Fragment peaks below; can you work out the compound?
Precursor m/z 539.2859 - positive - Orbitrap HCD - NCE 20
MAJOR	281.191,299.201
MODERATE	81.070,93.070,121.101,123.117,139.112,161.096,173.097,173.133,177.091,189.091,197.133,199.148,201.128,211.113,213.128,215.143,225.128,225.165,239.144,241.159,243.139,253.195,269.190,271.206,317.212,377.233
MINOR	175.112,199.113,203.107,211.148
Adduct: [M+H]+
Neutral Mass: 538.2778
Formula: C28H42O10
Rdbe: 8
Class: Prenol lipids / Terpene glycosides
Smiles: CC(=O)OC12CC(C)C(O)C1C=C(COC1OC(CO)C(O)C(O)C1O)CCC1C(C=C(C)C2=O)C1(C)C
